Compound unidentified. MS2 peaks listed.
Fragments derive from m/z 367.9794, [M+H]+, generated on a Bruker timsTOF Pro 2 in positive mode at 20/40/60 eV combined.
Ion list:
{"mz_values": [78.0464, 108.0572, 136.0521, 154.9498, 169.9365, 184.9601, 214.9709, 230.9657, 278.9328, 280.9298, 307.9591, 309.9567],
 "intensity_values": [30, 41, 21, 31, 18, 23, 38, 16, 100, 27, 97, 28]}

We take [M+H]+, so the intact neutral weighs 367.9794 - 1.0073 = 366.9721 Da.
Elemental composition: C11H14BrNO6S, -1.1 ppm, RDBE 5.
Observed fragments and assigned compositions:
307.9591 C9H11BrNO4S+, loss of acetic acid (C2H4O2)
278.9328 C8H8BrO4S+, loss of C3H7NO2
214.9709 C8H8BrO2+, loss of C3H7NO4S
184.9601 C7H6BrO+, loss of C4H9NO5S
154.9498 C6H4Br+, loss of C5H11NO6S
136.0521 C8H8O2+, loss of C3H7BrNO4S
108.0572 C7H8O+, loss of C4H7BrNO5S
Each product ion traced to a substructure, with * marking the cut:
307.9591 *CNS(=O)(=O)c1cc(OC)c(Br)cc1OC
278.9328 *S(=O)(=O)c1cc(OC)c(Br)cc1OC
214.9709 *c1cc(OC)c(Br)cc1OC
136.0521 *c1cc(OC)c(*)cc1OC
Identified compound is 3-(4-bromo-2,5-dimethoxybenzenesulfonamido)propanoic acid; C11H14BrNO6S; c1c(OC)c(Br)cc(OC)c1S(=O)(=O)NCCC(=O)O
